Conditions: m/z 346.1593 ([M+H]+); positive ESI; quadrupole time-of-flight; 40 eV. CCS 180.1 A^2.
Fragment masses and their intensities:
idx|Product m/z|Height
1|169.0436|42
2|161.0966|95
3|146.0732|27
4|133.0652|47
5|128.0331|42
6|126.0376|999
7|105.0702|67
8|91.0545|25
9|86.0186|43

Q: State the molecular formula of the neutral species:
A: C18H23N3O2S
Q: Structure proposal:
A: COc1ccccc1C1(CNC(=O)NCc2nc(C)c(C)s2)CC1
Q: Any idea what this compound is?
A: 1-[(4,5-dimethyl-1,3-thiazol-2-yl)methyl]-3-{[1-(2-methoxyphenyl)cyclopropyl]methyl}urea
